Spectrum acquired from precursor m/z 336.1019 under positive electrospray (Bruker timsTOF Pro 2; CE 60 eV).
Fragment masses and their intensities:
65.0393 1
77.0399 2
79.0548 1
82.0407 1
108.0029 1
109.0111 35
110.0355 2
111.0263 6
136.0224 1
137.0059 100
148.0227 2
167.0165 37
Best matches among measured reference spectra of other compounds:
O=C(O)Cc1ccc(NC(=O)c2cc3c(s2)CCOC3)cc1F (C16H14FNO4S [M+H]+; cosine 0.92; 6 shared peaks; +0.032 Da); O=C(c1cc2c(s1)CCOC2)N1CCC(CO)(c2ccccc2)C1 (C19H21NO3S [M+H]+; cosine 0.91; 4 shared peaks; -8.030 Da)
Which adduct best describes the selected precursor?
[M+H]+
Formula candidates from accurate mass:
C8H14F5N7S (-1.6 ppm), C15H17N3O4S (+1.9 ppm), C9H19F2N3O6S (-4.9 ppm), C8H20ClFN5O4P (+6.2 ppm), C11H21Cl2F2N3O2 (-9.7 ppm); 76 CHNOPSFCl formulas within 10 ppm
Candidate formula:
C15H17N3O4S
Propose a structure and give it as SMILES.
CC(C)(C(=O)O)n1cc(NC(=O)c2cc3c(s2)CCOC3)cn1
